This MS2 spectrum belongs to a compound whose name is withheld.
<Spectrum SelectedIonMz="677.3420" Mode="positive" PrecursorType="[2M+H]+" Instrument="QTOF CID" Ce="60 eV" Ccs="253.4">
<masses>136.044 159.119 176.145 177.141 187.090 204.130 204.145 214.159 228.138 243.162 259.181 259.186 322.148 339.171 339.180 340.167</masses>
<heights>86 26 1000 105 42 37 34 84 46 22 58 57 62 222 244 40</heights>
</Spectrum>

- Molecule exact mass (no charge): 338.1664
- Which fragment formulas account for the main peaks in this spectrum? 322.148 C17H24NO3S+, 259.181 C16H23N2O+, 228.138 C15H18NO+, 214.159 C15H20N+, 204.130 C9H20N2OS+, 187.090 C8H15N2OS+, 176.145 C12H18N+, 136.044 C4H10NO2S+
- Determine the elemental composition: C17H26N2O3S
- functional_groups: amide, primary amine, benzene ring, pyrrolidine
- Proposed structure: CC1(C)CN(C(=O)C(N)CCS(C)(=O)=O)CC1c1ccccc1
